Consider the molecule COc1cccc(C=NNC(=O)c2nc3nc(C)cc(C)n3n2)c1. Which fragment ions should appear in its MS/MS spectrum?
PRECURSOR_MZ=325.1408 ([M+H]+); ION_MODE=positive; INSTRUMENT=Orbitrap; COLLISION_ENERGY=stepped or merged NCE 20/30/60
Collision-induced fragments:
66.033:2 95.049:4 107.060:2 125.071:10 149.082:100 174.077:3 192.088:3 193.072:13 284.126:4 325.141:34
